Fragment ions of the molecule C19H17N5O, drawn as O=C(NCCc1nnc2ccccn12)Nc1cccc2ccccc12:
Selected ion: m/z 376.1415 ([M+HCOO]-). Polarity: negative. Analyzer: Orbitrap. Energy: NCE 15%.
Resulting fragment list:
41.9980;57[CNO-] 44.9977;27 142.0654;563[C10H8N-] 187.0616;148[C9H7N4O-] 330.1351;999[C19H16N5O-]
